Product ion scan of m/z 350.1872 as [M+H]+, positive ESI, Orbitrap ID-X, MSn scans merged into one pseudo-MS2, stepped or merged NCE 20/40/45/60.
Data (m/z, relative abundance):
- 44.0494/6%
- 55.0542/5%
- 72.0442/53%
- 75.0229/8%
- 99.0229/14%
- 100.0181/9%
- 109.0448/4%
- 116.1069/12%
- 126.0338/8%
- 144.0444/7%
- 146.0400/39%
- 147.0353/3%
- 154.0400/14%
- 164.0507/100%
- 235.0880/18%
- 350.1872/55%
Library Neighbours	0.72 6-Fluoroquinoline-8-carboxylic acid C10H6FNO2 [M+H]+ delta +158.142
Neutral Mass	349.1802
Candidate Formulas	C15H29Cl2N5 (-0.2 ppm), C18H24FN3O3 (-0.7 ppm), C15H28ClF4NO (+1.1 ppm), C11H21F2N9O2 (+3.7 ppm); 21 CHNOPSFCl formulas within 5 ppm
Formula	C18H24FN3O3
Fragments	235.0880 C12H12FN2O2+; 164.0507 C9H7FNO+; 146.0400 C9H5FN+; 126.0338 C9H4N+; 116.1069 C6H14NO+; 100.0181 C7H2N+; 99.0229 C8H3+; 72.0442 C3H6NO+
Rdbe	8
Smiles	CC1(C)CN(CCNC(=O)C2CC(=O)Nc3cc(F)ccc32)CCO1
